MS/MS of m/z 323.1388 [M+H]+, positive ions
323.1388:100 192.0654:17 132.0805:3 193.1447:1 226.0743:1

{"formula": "C19H18N2O3", "fragments": "192.0654 C10H10NO3+", "smiles": "COc1ccc2c(c1OC)C(=O)N1N=C(c3ccc(C)cc3)CC21", "instrument": "Orbitrap ID-X", "collision_energy": "NCE 20%"}
